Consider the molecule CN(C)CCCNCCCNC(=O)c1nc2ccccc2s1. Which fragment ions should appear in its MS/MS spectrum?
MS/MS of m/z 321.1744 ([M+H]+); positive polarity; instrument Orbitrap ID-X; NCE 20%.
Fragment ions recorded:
58.065 3
86.096 74
141.102 4
186.160 3
219.059 7
232.090 5
276.117 21
303.164 35
321.174 100
